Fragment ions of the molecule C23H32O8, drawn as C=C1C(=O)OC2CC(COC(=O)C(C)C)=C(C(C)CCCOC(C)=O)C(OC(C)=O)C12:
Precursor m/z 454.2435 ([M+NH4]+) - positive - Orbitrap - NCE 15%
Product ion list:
mz,intensity,formula
229.123,100,C15H17O2+
377.197,98,C21H29O6+
307.155,60,C17H23O5+
247.133,31,C15H19O3+
183.117,30,
289.144,24,C17H21O4+
349.165,16,C19H25O6+
211.112,11,
201.128,8,
317.175,7,C19H25O4+
173.060,5,C11H9O2+
454.245,4,
